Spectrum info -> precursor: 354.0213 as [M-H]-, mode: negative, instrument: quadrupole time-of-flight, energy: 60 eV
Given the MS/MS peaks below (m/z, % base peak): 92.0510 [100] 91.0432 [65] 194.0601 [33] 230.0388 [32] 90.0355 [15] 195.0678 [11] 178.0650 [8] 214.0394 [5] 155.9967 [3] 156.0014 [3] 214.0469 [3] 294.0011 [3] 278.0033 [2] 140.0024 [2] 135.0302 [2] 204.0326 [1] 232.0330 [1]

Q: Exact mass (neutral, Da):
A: 355.0281
Q: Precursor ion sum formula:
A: C15H13ClNO5S-
Q: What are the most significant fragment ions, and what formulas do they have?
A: 92.0510 C6H6N-; 91.0432 C6H5N-; 90.0355 C6H4N-
Q: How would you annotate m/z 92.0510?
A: C6H6N-
Q: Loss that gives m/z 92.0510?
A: C9H7ClO5S
Q: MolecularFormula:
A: C15H14ClNO5S
Q: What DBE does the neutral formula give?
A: 9
Q: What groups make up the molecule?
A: carboxylic acid, methoxy, aniline nitrogen, sulfonamide, benzene ring, aryl chloride
Q: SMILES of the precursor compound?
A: O=S(=O)(Nc1ccccc1C(=O)O)c1cc(Cl)c(C)cc1OC
